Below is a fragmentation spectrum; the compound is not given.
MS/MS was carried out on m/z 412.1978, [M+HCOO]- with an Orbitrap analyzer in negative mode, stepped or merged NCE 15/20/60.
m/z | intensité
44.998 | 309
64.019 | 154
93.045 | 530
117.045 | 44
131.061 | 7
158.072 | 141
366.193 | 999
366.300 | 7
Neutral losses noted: CH2O2 (formic acid from the adduct) to 366.193. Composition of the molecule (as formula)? C20H25N5O2. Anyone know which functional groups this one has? amide, pyridine, piperidine, pyrazole. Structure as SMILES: Cc1c(C(=O)NC2CCN(C(=O)C3CC3)CC2C)cnn1-c1ccncc1.
